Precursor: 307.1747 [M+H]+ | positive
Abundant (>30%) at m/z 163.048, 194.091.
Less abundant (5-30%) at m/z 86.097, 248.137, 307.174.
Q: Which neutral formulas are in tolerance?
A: C13H21F3N4O (+2.2 ppm), C10H23ClN8O (-3.0 ppm), C16H20F2N4 (+5.9 ppm), C13H27ClN4S (+9.6 ppm); 17 CHNOPSFCl formulas within 10 ppm
Q: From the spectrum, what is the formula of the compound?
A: C13H21F3N4O
Q: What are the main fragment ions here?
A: 248.137 C11H17F3N3+; 194.091 C7H11F3N3+; 163.048 C6H6F3N2+; 86.097 C5H12N+
Q: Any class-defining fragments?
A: 86.097 = leucine/isoleucine immonium
Q: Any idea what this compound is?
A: 2-amino-N,3-dimethyl-N-{[1-methyl-3-(trifluoromethyl)-1H-pyrazol-4-yl]methyl}pentanamide
Q: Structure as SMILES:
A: CCC(C)C(N)C(=O)N(C)Cc1cn(C)nc1C(F)(F)F
Q: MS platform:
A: Bruker timsTOF Pro 2
Q: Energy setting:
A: 20 eV
Q: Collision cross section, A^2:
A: 167.3
